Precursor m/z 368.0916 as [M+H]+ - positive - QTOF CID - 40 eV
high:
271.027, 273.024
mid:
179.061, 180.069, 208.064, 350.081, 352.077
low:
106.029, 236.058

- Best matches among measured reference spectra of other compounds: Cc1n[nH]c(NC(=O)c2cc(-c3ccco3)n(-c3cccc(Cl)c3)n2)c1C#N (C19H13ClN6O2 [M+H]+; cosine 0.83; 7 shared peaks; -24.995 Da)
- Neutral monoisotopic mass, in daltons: 367.0836
- So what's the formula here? C18H14ClN5O2
- Peak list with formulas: 350.081 C18H13ClN5O+, 271.027 C14H8ClN2O2+, 180.069 C12H8N2+, 179.061 C12H7N2+
- What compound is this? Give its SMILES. Cn1ccc(NC(=O)c2cc(-c3ccco3)n(-c3ccc(Cl)cc3)n2)n1
